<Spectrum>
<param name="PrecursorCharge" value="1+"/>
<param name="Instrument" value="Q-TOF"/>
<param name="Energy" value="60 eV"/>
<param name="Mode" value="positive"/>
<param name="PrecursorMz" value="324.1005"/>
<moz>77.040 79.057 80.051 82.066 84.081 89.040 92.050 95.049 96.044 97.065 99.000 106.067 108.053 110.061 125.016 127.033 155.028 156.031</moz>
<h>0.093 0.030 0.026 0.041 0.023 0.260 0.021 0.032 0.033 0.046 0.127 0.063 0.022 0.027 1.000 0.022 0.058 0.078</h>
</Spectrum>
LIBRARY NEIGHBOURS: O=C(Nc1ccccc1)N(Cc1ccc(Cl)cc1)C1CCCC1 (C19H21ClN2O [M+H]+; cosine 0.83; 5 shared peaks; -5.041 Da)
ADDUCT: [M+H-NH3]+
NEUTRAL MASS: 340.1190
FORMULA: C16H21ClN2O4
PRECURSOR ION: C16H19ClNO4+
SMILES: Cc1cc(Cl)ccc1OCC(=O)NCC1(C(N)=O)CCOCC1
